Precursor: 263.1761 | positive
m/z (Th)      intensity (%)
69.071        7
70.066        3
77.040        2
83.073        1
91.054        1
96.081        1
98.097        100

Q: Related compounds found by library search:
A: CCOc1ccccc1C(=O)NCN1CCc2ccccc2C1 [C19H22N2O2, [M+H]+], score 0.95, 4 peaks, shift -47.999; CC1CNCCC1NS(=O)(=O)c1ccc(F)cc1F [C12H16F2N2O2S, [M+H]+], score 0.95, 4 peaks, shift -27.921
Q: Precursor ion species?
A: [M+H]+
Q: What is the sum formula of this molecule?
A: C15H22N2O2
Q: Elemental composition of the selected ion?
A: C15H23N2O2+
Q: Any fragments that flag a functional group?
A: 70.066 = pyrrolinium (proline/pyrrolidine immonium)
Q: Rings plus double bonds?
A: 6
Q: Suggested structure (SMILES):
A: O=C(CN1CCC(C)C1)N1CCCc2occc2C1
Q: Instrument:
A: Bruker timsTOF Pro 2
Q: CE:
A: 60 eV
Q: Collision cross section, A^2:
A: 163.1
